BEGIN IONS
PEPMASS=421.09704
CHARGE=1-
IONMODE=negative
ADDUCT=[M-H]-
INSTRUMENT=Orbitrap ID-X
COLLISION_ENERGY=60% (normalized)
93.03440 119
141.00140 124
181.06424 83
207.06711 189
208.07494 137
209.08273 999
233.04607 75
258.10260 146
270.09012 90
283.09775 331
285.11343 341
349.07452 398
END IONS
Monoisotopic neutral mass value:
422.1049
What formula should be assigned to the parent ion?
C21H17N4O4S-
Peak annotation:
233.04607 C13H5N4O-, 209.08273 C12H9N4-, 207.06711 C12H7N4-, 141.00140 C6H5O2S-
What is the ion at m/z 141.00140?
C6H5O2S-
Neutral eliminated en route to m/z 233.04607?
C8H12O3S
Molecular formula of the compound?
C21H18N4O4S
RDBE:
15
What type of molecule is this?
Bipyridines and oligopyridines
Groups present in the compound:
ester, aniline nitrogen, sulfonamide, benzene ring, pyridine, imidazole
What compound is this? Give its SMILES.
O=C(OCC)c1cnc2ccc(-c3cncc(NS(=O)(=O)c4ccccc4)c3)cn12
